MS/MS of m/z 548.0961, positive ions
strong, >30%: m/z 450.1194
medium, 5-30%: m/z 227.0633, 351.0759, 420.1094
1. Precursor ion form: [M+H]+
2. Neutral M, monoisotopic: 547.0891
3. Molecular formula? C23H20F2N5O5PS
4. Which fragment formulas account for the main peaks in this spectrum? 450.1194 C23H18F2N5OS+
5. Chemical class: Phenylpropanes
6. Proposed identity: Fosravuconazole
7. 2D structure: CC(c1nc(-c2ccc(C#N)cc2)cs1)C(Cn1cncn1)(OCOP(=O)(O)O)c1ccc(F)cc1F
8. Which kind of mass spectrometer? Orbitrap ID-X
9. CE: NCE 15%
